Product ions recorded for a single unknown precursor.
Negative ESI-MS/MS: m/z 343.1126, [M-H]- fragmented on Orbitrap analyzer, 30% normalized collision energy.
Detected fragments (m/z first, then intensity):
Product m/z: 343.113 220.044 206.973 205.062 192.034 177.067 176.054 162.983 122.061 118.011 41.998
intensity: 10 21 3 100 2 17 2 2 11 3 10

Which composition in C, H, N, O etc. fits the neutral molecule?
C18H20N2O3S
Any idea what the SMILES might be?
COc1cccc(NC(=O)CNC(=O)c2cc3c(s2)CCCC3)c1
